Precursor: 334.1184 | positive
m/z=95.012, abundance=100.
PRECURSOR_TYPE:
[M+H]+
Neutral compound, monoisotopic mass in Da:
333.1113
Proposed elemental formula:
C19H15N3O3
Functional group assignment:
benzene ring, pyridine, furan
Enter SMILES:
CCOc1nc(-c2ccccc2)ccc1-c1noc(-c2ccco2)n1
Which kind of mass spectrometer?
Orbitrap ID-X
Energy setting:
NCE 60
